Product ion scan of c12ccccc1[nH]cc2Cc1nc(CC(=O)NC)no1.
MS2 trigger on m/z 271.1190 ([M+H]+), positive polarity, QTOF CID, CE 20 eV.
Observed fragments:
130.0657 999
145.0767 301
271.1197 137
114.0669 131
212.0824 128
214.0980 118
173.0717 104
97.0405 84
240.0778 75
158.0606 65
184.0874 63
253.1090 54
CCS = 161.5
